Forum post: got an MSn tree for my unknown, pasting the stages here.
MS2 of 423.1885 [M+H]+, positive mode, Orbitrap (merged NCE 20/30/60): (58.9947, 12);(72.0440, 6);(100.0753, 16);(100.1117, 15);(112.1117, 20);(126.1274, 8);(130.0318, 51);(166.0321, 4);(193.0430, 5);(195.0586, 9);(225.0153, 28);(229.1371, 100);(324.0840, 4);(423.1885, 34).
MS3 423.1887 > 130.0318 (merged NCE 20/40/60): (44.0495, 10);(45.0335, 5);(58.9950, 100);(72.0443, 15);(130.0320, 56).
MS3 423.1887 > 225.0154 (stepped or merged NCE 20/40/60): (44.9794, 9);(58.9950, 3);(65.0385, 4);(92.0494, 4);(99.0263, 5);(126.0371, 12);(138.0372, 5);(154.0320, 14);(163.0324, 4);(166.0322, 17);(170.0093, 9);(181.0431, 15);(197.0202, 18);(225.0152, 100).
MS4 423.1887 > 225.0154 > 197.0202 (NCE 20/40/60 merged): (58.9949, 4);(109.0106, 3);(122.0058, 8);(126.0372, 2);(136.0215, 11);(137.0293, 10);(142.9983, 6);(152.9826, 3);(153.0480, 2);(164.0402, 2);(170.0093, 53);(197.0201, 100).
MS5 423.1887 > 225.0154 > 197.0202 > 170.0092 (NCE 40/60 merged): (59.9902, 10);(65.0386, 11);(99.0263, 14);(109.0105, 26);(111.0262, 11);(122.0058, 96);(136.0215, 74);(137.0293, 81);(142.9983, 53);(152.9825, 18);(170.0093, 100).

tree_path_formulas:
C20H31N4O2S2+ -(C15H23N3OS)-> C5H8NOS+
C20H31N4O2S2+ -(C11H22N2O)-> C9H9N2OS2+ -(CO)-> C8H9N2S2+ -(CHN)-> C7H8NS2+
1. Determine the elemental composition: C20H30N4O2S2
2. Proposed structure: Cc1sc2nc(CSC(C)C(=O)NCCN3CCCC(C)C3)[nH]c(=O)c2c1C
